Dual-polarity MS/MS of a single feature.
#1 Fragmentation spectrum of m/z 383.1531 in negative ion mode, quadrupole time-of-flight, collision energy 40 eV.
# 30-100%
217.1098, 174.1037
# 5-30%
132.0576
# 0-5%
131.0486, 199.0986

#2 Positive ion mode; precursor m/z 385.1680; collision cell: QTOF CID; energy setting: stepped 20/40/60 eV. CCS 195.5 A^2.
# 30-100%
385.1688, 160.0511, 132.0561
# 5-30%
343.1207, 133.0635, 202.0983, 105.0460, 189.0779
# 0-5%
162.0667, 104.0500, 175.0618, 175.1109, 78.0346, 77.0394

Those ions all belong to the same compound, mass 384.1604 from 383.1531 as [M-H]-, 384.1607 from 385.1680 as [M+H]+.
- Provide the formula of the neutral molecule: C20H21FN4O3
- Write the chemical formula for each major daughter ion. from the [M+H]+ precursor, 343.1207 C17H16FN4O3+; 162.0667 C8H8N3O+; 133.0635 C9H9O+; 132.0561 C7H6N3+
- Any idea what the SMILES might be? Cc1nc2c(cnn2C(C)C)cc1C(=O)NCC(C(=O)O)c1ccc(F)cc1
